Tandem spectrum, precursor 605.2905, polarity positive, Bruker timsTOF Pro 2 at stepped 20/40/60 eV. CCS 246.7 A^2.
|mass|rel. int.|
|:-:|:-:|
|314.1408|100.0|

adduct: [2M+Na]+
formula: C13H25NO4S
fragments: 314.1408 C13H25NNaO4S+
rdbe: 2
